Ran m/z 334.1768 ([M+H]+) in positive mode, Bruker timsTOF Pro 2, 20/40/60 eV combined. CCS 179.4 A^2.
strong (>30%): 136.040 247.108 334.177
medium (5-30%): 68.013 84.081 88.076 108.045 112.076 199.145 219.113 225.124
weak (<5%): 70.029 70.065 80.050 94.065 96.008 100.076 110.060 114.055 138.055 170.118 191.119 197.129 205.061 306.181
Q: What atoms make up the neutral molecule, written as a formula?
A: C17H23N3O4
Q: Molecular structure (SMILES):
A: O=C(c1conc1C1CC1)N1CCCC(C(=O)N2CCOCC2)C1
